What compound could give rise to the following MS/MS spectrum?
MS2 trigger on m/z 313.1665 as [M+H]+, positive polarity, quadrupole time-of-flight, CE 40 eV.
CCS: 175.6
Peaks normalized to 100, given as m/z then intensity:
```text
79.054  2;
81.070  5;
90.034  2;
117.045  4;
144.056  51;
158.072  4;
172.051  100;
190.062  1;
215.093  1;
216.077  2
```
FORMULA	C17H20N4O2
SMILES	O=C(c1cccc(-c2ncn[nH]2)c1)N1CCOC2(CCCC2)C1
